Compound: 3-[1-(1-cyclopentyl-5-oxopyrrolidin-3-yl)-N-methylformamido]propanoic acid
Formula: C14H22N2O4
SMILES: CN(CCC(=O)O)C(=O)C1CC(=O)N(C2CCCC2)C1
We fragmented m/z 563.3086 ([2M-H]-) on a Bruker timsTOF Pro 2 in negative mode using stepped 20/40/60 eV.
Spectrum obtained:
Big peaks: [112.040 [C5H6NO2-],209.130 [C11H17N2O2-],281.151 [C14H21N2O4-]]
Small peaks: [102.055 [C4H8NO2-]]
CCS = 234.1
